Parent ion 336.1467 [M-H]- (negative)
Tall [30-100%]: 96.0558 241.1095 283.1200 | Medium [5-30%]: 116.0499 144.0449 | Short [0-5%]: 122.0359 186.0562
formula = C18H19N5O2
precursor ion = C18H18N5O2-
fragments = 283.1200 C15H15N4O2-, 241.1095 C13H13N4O-, 96.0558 C4H6N3-
smiles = CC(=O)N1c2ccccc2CC1C(=O)Nc1cc(C)n(CCC#N)n1
name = (2S)-1-acetyl-N-[1-(2-cyanoethyl)-5-methyl-1H-pyrazol-3-yl]-2,3-dihydro-1H-indole-2-carboxamide
instrument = Bruker timsTOF Pro 2
collision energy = stepped 20/40/60 eV
ccs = 201.3
